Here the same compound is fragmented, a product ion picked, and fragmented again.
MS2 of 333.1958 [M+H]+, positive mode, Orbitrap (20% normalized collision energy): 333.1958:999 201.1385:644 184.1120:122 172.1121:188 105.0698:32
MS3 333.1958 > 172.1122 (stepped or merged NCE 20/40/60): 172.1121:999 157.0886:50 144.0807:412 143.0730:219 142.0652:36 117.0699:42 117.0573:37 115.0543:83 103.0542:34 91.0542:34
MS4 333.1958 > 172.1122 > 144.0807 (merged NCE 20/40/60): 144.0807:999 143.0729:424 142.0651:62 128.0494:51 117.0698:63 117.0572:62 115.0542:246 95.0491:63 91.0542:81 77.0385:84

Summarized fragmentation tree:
C22H25N2O+ -(C10H11NO)-> C12H14N+ -(C2H4)-> C10H10N+
1. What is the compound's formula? C22H24N2O
2. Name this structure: 1-(1-ETHYL-1,3,4,6-TETRAHYDRO-5H-AZEPINO[5,4,3-CD]INDOL-5-YL)-2-(2-METHYLPHENYL)-1-ETHANONE
3. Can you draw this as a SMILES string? C(=O)(Cc1ccccc1C)N1CCc2cn(CC)c3cccc(c23)C1
